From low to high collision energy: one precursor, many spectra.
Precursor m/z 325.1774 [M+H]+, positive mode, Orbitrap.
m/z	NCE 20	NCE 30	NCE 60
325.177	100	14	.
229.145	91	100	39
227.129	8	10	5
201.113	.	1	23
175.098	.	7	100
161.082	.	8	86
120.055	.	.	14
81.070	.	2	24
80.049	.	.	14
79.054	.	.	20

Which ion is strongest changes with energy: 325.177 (C17H21N6O+) at the low end, 175.098 (C9H11N4+) at the high end.
Question: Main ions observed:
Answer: 229.145 C13H17N4+, 227.129 C13H15N4+, 201.113 C11H13N4+, 175.098 C9H11N4+, 161.082 C8H9N4+, 120.055 C6H6N3+, 81.070 C6H9+, 80.049 C5H6N+
Question: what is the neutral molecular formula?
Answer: C17H20N6O
Question: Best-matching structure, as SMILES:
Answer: Cc1cc(N2CCCC(COc3ncccn3)C2)n2nccc2n1
